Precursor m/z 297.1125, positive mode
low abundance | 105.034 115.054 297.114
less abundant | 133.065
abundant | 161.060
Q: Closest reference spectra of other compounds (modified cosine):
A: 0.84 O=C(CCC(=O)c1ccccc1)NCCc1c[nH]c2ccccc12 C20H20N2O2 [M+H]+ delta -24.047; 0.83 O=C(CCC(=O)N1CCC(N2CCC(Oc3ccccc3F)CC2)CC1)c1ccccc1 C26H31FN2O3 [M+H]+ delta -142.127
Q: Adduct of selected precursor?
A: [M+H]+
Q: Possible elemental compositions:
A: C18H16O4 (+1.2 ppm), C9H10F2N10 (-1.9 ppm), C10H20N2O6S (+3.4 ppm), C8H17FN6O3S (-4.9 ppm); 19 CHNOPSFCl formulas within 5 ppm
Q: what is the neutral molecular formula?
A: C18H16O4
Q: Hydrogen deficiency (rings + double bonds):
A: 11
Q: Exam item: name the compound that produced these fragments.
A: Dalosirvat
Q: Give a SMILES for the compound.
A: O=C(CCC(=O)c1ccc2c(c1)OCCO2)c1ccccc1
Q: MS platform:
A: Orbitrap ID-X
Q: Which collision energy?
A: NCE 20
